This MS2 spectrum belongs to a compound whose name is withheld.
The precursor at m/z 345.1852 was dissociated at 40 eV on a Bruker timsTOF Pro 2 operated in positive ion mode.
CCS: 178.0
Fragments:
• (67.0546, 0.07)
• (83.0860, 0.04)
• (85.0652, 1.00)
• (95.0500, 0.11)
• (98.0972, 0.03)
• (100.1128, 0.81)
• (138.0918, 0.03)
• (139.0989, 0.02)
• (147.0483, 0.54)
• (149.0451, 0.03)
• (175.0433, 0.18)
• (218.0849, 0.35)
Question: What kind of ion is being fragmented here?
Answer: [M+H]+
Question: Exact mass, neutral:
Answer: 344.1770
Question: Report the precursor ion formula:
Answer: C16H29N2O4S+
Question: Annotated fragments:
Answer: 218.0849 C9H16NO3S+, 175.0433 C7H11O3S+, 147.0483 C6H11O2S+, 100.1128 C6H14N+, 95.0500 C6H7O+
Question: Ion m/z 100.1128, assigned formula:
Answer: C6H14N+
Question: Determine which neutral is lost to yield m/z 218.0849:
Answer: C7H13NO
Question: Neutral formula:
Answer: C16H28N2O4S
Question: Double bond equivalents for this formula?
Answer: 4
Question: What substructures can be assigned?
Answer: amide, sulfone, piperidine
Question: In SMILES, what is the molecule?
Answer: CC(NC(=O)C1(S(C)(=O)=O)CCCC1)C(=O)N1CCCCC1C
Question: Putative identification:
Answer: 1-methanesulfonyl-N-[1-(2-methylpiperidin-1-yl)-1-oxopropan-2-yl]cyclopentane-1-carboxamide
